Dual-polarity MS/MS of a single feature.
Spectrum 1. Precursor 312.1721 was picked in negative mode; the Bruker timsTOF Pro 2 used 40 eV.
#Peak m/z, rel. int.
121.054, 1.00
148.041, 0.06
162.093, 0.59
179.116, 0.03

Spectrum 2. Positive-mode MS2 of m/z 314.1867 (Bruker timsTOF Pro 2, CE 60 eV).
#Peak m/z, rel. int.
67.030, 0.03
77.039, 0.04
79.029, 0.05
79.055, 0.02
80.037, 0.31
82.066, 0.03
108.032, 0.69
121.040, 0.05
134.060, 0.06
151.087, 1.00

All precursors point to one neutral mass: 313.1794 from 312.1721 as [M-H]-, 313.1794 from 314.1867 as [M+H]+.
Question: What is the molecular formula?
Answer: C18H23N3O2
Question: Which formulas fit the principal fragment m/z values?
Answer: from the [M+H]+ precursor, 151.087 C8H11N2O+; 134.060 C8H8NO+; 108.032 C5H4N2O+; 80.037 C4H4N2+; 79.029 C4H3N2+
Question: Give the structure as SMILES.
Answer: Cc1ccc2c(c1)OC(C)CN2C(=O)c1cc(CC(C)C)n[nH]1
